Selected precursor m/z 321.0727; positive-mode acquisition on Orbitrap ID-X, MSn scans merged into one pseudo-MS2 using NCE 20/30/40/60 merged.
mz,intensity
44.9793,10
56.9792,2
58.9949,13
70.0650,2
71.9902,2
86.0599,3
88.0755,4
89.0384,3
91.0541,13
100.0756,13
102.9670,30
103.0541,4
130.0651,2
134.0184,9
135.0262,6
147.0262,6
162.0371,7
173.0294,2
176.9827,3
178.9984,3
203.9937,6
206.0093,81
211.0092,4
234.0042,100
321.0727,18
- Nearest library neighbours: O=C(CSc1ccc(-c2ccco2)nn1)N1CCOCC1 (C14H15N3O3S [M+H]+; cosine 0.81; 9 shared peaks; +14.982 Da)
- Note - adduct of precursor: [M+H]+
- Formula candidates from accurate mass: C9H15F3N2O5S (+0.1 ppm), C15H16N2O2S2 (+0.3 ppm), C14H18ClFO3S (+1.6 ppm); 45 CHNOPSFCl formulas within 5 ppm
- Top-ranked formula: C15H16N2O2S2
- Can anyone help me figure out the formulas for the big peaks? 234.0042 C11H8NOS2+, 206.0093 C10H8NS2+, 203.9937 C10H6NS2+, 162.0371 C9H8NS+, 100.0756 C5H10NO+, 88.0755 C4H10NO+, 58.9949 C2H3S+, 44.9793 CHS+
- Which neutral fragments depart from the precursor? C4H9NO (morpholine) to 234.0042
- Structural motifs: amide, thioether, benzene ring, morpholine, thiazole
- Structure, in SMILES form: O=C(CSc1nc(-c2ccccc2)cs1)N1CCOCC1
